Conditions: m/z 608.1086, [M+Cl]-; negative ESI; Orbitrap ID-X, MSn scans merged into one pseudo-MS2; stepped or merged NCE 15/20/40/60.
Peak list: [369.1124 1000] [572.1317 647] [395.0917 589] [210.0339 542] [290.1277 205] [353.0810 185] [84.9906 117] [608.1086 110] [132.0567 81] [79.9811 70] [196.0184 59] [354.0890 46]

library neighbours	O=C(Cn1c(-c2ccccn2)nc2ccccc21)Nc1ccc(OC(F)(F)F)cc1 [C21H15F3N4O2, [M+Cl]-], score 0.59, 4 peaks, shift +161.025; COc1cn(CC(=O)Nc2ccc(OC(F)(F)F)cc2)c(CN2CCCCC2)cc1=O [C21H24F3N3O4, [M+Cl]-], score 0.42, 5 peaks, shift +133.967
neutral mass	573.1406
candidate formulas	C25H22F3N7O4S (-2.5 ppm), C33H26F3NOS2 (-2.8 ppm), C22H26ClF2N7O5S (+3.4 ppm), C24H29FNO12P (-3.4 ppm), C28H24FN7O2S2 (-4.4 ppm); 340 CHNOPSFCl formulas within 5 ppm
formula	C25H22F3N7O4S
smiles	N(C(=O)Nc1ccc(N(C)c2ccnc(Nc3cccc(S(N)(=O)=O)c3)n2)cc1)c1ccc(OC(F)(F)F)cc1
